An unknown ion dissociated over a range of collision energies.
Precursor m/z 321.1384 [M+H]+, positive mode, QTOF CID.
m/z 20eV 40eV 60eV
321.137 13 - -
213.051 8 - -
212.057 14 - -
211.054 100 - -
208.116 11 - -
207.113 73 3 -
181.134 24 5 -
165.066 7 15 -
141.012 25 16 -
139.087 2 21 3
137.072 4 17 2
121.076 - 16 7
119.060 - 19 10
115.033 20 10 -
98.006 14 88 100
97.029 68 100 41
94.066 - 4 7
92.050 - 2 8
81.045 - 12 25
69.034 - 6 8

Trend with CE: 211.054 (C9H11N2O2S+) dominant early, 98.006 (C4H4NS+) dominant late.
Annotate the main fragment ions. 211.054 C9H11N2O2S+; 207.113 C11H15N2O2+; 181.134 C10H17N2O+; 165.066 C8H9N2O2+; 141.012 C5H5N2OS+; 139.087 C7H11N2O+; 137.072 C7H9N2O+; 121.076 C7H9N2+. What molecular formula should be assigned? C15H20N4O2S. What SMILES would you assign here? CC(C)n1cc(C2OCCC2C(=O)NCc2nccs2)cn1.
